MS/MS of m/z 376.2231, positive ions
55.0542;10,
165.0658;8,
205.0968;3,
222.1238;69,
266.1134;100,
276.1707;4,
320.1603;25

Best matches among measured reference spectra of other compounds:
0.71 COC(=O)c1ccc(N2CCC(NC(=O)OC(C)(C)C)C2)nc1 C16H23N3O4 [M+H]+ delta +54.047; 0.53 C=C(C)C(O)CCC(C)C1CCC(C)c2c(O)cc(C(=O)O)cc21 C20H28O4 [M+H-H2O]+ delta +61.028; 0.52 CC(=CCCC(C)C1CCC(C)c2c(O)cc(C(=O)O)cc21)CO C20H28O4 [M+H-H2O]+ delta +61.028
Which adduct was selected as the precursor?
[M+H]+
Mass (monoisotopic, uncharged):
375.2158
What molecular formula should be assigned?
C20H29N3O4
Note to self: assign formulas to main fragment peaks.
320.1603 C16H22N3O4+, 266.1134 C12H16N3O4+, 222.1238 C11H16N3O2+
Which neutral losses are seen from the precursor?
C4H8 (butene) to 320.1603
Structure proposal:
c1(OCC2CC2)cc(C(=O)N2CCN(C(=O)OC(C)(C)C)CC2C)ccn1
MS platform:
Orbitrap ID-X
Energy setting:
NCE 30
